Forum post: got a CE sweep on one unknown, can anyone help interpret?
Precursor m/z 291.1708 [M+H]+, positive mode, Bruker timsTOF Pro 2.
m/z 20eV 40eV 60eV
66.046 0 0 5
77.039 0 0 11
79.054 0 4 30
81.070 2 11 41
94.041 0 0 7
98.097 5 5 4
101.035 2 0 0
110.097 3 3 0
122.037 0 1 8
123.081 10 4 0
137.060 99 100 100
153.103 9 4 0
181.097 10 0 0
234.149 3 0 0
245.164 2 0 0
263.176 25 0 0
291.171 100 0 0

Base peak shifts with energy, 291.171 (C16H23N2O3+) first, then 137.060 (C8H9O2+) at the top of the ramp.
1. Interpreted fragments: 263.176 C15H23N2O2+; 137.060 C8H9O2+; 81.070 C6H9+; 79.054 C6H7+; 77.039 C6H5+
2. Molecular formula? C16H22N2O3
3. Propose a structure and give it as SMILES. Cc1cc(C(=O)N2CC(=O)NC3CCCCC32)oc1CC
